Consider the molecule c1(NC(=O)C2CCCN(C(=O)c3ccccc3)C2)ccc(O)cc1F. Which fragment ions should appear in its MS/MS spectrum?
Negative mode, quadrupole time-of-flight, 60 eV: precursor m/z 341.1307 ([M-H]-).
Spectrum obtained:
187.063 22 C11H9NO2-
186.057 41 C11H8NO2-
173.048 100 C10H7NO2-
160.040 45 C9H6NO2-
159.032 26 C9H5NO2-
147.033 65 C8H5NO2-
144.045 24 C9H6NO-
134.026 62
125.028 96 C6H4FNO-
105.022 80 C6H3NO-
78.035 33 C5H4N-
77.042 21
CCS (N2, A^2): 177.3
